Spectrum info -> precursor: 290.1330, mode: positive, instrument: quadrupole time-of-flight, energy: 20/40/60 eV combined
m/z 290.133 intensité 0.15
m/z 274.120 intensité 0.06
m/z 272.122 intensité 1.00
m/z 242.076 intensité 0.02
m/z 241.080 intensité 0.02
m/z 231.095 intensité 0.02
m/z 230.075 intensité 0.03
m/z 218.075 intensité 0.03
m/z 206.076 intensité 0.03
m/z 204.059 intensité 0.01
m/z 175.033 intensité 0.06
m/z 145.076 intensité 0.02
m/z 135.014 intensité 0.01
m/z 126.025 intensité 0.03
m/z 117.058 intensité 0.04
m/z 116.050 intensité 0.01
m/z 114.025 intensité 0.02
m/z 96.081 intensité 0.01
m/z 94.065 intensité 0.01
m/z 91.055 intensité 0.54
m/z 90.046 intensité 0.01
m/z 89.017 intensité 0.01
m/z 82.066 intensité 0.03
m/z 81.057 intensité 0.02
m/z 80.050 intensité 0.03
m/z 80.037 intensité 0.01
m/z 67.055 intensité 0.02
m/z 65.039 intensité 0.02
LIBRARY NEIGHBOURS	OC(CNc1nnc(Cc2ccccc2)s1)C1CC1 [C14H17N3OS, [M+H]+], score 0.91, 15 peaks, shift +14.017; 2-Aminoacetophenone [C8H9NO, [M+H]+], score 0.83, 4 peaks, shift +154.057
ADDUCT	[M+H]+
NEUTRAL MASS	289.1249
FORMULA	C15H19N3OS
DIAGNOSTIC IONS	91.055 = benzyl/tropylium
GROUPS	alcohol; benzene ring
SMILES	CN(CC(O)C1CC1)c1nnc(Cc2ccccc2)s1
